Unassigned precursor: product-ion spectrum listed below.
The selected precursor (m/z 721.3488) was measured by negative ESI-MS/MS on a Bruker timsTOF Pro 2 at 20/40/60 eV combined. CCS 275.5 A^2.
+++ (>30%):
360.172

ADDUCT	[2M-H]-
NEUTRAL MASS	361.1790
PRECURSOR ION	C44H45N6O4-
FRAGMENTS	360.172 C22H22N3O2-
FORMULA	C22H23N3O2
RDBE	13
GROUPS	amide; aniline nitrogen; benzene ring; pyridine; piperidine
SMILES	Cc1ccccc1NC1CCN(C(=O)c2cc(=O)c3ccccc3[nH]2)CC1
